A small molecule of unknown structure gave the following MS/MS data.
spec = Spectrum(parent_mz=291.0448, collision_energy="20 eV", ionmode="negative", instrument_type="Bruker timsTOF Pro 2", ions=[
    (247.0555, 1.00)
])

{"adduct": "[M-H]-", "formula": "C13H12N2O4S", "smiles": "O=C(O)c1csc(C2CCCN2C(=O)c2ccco2)n1"}
